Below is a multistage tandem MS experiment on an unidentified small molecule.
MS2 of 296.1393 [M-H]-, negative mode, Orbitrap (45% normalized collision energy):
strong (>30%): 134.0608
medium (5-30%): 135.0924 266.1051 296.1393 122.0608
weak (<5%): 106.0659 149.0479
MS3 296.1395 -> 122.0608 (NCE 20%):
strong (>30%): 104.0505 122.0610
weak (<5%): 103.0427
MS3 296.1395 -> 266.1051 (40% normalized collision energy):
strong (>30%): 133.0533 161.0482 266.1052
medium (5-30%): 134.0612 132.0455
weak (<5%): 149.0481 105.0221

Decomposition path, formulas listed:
C17H18N3O2- -(C10H10N2O)-> C7H8NO-
C17H18N3O2- -(CH4N)-> C16H14N2O2-
Molecular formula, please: C17H19N3O2. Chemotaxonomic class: Benzenoids > Benzene and substituted derivatives > Anilides. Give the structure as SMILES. CNCc1ccc(NC(=O)c2c[nH]c3c2C(=O)CCC3)cc1.
